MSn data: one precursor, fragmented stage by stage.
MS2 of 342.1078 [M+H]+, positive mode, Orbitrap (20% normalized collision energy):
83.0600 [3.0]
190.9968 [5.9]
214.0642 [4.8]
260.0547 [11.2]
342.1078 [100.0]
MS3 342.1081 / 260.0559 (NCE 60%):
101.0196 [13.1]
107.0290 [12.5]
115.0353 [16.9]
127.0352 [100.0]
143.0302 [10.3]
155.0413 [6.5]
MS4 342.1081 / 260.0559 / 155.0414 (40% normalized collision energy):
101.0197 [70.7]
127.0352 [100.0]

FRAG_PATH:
C15H18F2N3O2S+, minus C4H6N2 gives C11H12F2NO2S+
FORMULA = C15H17F2N3O2S
SMILES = Cc1cnn(C2CCN(S(=O)(=O)c3cc(F)c(C)cc3F)C2)c1
NAME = 1-[1-(2,5-difluoro-4-methylbenzenesulfonyl)pyrrolidin-3-yl]-4-methyl-1H-pyrazole
